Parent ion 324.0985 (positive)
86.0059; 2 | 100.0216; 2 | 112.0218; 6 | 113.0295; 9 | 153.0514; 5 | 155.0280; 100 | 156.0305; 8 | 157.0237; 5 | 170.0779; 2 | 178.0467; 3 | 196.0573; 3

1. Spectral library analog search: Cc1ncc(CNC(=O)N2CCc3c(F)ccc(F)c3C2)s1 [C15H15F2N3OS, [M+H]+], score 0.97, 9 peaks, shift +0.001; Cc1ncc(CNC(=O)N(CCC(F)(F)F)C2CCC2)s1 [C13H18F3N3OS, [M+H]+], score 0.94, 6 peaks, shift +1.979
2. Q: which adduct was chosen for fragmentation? [M+H]+
3. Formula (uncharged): C15H15F2N3OS
4. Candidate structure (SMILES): Cc1ncsc1CNC(=O)N1CCc2c(F)cc(F)cc2C1
5. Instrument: Bruker timsTOF Pro 2
6. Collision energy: 40 eV
7. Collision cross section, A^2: 177.0
